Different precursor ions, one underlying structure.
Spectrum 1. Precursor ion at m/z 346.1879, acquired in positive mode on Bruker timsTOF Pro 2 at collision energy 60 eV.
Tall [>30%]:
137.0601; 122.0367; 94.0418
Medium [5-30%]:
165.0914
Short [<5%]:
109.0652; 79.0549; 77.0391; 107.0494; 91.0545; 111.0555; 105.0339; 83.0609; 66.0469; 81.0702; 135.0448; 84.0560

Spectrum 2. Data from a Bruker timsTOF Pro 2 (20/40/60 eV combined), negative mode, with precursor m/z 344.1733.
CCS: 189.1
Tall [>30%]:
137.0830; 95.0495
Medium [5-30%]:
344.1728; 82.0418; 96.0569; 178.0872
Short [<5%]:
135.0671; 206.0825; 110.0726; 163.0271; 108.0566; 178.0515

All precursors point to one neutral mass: 345.1806 from 346.1879 as [M+H]+; 345.1806 from 344.1733 as [M-H]-.
formula	C17H23N5O3
fragments	from the [M+H]+ precursor, 165.0914 C10H13O2+, 137.0601 C8H9O2+, 122.0367 C5H4N3O+, 109.0652 C7H9O+, 94.0418 C4H4N3+
smiles	CCOc1cc(CNC(=O)N2CCn3nc(C)nc3C2)ccc1OC
name	N-[(3-ethoxy-4-methoxyphenyl)methyl]-2-methyl-5H,6H,7H,8H-[1,2,4]triazolo[1,5-a]pyrazine-7-carboxamide
